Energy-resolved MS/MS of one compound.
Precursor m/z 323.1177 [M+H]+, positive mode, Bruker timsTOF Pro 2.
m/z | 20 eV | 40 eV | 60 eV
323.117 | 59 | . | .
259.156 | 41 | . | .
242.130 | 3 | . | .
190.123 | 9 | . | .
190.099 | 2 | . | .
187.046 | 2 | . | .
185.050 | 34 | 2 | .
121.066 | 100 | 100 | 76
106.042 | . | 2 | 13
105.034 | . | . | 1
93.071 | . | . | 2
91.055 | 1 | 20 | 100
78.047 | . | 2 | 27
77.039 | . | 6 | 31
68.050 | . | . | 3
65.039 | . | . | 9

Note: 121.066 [C8H9O+] is the top peak at low CE, replaced by 91.055 [C7H7+] once the energy is high.
{"fragments": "185.050 C6H9N4OS+, 121.066 C8H9O+, 91.055 C7H7+, 78.047 C6H6+, 77.039 C6H5+", "formula": "C14H18N4O3S", "smiles": "c1(CS(=O)(=O)NC2CCCn3ncnc32)cccc(OC)c1"}
